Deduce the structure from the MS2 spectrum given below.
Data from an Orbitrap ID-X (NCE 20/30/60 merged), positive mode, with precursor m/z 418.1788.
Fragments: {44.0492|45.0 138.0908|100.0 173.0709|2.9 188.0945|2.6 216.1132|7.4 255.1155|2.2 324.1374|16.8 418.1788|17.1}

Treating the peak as [M+H]+ leaves a neutral of 418.1788 - 1.0073 = 417.1715 Da.
Taking C21H27N3O4S from the 64 candidates at 5 ppm (-1.7 ppm error, RDBE 10).
Can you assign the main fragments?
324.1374 C15H22N3O3S+, loss of C6H6O
216.1132 C12H14N3O+, loss of C9H14O3S
138.0908 C8H12NO+, loss of C13H16N2O3S
44.0492 C2H6N+, loss of C19H22N2O4S
Confirmed: CCCS(=O)(=O)N1CCc2ccc(NC(=O)NCCOc3ccccc3)cc2C1 (C21H27N3O4S).
